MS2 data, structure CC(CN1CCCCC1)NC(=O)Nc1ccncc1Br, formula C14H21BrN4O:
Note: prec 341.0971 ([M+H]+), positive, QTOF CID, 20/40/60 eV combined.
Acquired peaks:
mz 119.026 intensity 0.05 C6H3N2O+, mz 126.129 intensity 0.40 C8H16N+, mz 143.155 intensity 0.48 C8H19N2+, mz 169.135 intensity 0.07 C9H17N2O+, mz 172.972 intensity 0.04 C5H6BrN2+, mz 198.951 intensity 0.12 C6H4BrN2O+, mz 256.009 intensity 0.77 C9H11BrN3O+, mz 341.097 intensity 1.00 C14H22BrN4O+
